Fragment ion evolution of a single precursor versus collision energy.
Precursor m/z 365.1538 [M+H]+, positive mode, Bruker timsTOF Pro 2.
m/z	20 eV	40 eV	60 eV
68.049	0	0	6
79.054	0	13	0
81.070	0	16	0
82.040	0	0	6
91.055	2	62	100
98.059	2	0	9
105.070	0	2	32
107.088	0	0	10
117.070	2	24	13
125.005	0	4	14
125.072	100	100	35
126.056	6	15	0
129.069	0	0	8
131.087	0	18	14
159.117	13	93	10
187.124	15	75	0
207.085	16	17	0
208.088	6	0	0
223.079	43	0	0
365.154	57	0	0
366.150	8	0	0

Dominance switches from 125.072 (C6H9N2O+) to 91.055 (C7H7+) across the collision energy range.
Fragments	223.079 C12H15O2S+, 207.085 C12H15OS+, 159.117 C12H15+, 131.087 C10H11+, 126.056 C6H8NO2+, 125.072 C6H9N2O+, 125.005 C6H5OS+, 117.070 C9H9+
Formula	C18H24N2O4S
Smiles	O=C1CCC(=O)N1CCNS(=O)(=O)c1ccc(C2CCCCC2)cc1
